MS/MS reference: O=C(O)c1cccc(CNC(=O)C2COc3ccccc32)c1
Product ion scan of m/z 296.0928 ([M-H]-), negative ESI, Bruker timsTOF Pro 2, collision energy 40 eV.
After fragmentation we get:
m/z 91.0548[0.12] = C7H7- / 106.0658[0.06] = C7H8N- / 117.0356[0.14] = C8H5O- / 119.0493[1.00] = C8H7O- / 147.0437[0.12] = C9H7O2-
CCS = 189.3
